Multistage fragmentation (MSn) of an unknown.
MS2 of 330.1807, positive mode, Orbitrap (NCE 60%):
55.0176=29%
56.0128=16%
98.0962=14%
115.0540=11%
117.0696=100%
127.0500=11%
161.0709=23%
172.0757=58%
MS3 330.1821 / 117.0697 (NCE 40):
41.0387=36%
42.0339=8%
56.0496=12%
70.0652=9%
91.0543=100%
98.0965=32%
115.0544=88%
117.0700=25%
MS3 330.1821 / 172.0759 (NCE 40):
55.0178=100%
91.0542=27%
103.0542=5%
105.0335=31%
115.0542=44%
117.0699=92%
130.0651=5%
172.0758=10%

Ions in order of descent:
C18H24N3O3+, minus C7H14N2O2 gives C11H10NO+
Question: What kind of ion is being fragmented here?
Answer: [M+H]+
Question: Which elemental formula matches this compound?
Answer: C18H23N3O3
Question: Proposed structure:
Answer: CC1CN(C(=O)NC(C)c2ncc(-c3ccccc3)o2)CC(C)O1
